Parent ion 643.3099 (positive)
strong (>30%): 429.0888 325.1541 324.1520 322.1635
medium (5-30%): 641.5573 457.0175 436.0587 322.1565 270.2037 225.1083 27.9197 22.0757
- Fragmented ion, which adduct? [2M+H]+
- Based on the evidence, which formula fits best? C16H23N3O2S
- Structure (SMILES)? O=C(NCC1CCCN(C(=O)c2ccsc2)C1)C1CCCN1
- MS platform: Bruker timsTOF Pro 2
- CE: 40 eV
- CCS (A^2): 236.0
